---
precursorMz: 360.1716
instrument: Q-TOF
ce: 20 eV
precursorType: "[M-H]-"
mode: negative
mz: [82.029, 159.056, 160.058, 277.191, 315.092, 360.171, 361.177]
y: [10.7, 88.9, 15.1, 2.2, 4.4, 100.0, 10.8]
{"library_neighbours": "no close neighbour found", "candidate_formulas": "C22H23N3O2 (-0.4 ppm), C10H26F2N7O3P (-3.9 ppm), C12H26F3N5O2S (+8.2 ppm); 55 CHNOPSFCl formulas within 10 ppm", "formula": "C22H23N3O2", "fragments": "159.056 C9H7N2O-, 82.029 C4H4NO-", "smiles": "Cc1onc(-c2cccnc2)c1C(=O)NCC1(Cc2ccccc2)CCC1"}
